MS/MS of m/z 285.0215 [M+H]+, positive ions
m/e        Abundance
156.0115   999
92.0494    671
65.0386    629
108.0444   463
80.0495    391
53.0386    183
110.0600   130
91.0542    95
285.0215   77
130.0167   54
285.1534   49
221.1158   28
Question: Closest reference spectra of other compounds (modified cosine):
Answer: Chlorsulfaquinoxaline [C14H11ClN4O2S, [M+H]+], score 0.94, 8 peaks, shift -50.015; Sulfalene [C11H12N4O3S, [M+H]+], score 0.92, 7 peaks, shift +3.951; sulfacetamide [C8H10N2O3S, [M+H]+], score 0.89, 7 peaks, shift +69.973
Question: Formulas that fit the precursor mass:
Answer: C5H12ClF2N2O5P (+0.6 ppm), C10H9ClN4O2S (+2.6 ppm), C9H14Cl2N2O2S (-3.8 ppm), C12H9FO5S (-4.4 ppm); 32 CHNOPSFCl formulas within 5 ppm
Question: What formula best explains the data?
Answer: C10H9ClN4O2S
Question: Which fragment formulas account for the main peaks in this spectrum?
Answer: 156.0115 C6H6NO2S+; 130.0167 C4H5ClN3+; 92.0494 C6H6N+
Question: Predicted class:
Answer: Benzenesulfonamides
Question: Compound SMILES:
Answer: Nc1ccc(S(=O)(=O)Nc2ccc(Cl)nn2)cc1
Question: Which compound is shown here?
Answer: Sulfachloropyridazine
Question: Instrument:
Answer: Orbitrap ID-X, MSn scans merged into one pseudo-MS2
Question: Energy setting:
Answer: stepped or merged NCE 20/30/40/60
